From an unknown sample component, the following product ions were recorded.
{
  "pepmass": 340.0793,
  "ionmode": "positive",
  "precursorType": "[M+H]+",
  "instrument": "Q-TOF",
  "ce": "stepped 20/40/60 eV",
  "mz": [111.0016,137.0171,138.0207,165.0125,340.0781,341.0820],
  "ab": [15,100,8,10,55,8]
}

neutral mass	339.0711
formula	C14H17N3O3S2
groups	amide; imidazole; thiazole
smiles	C(=O)(Cc1cn2ccsc2n1)N(CC=C)C1CCS(=O)(=O)C1
name	N-(1,1-dioxo-1lambda6-thiolan-3-yl)-2-{imidazo[2,1-b][1,3]thiazol-6-yl}-N-(prop-2-en-1-yl)acetamide
